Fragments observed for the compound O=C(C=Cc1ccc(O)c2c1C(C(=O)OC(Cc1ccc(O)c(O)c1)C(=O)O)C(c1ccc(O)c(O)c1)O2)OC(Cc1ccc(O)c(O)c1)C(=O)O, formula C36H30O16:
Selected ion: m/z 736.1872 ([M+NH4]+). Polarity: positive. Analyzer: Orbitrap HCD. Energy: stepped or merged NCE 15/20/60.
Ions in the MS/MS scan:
521.108/1000 = C27H21O11+
323.056/892 = C18H11O6+
181.050/795 = C9H9O4+
139.039/654 = C7H7O3+
111.044/484 = C6H7O2+
135.044/392 = C8H7O2+
249.054/309 = C16H9O3+
295.061/279 = C17H11O5+
221.060/231 = C15H9O2+
277.050/226 = C17H9O4+
107.049/161 = C7H7O+
267.065/153 = C16H11O4+
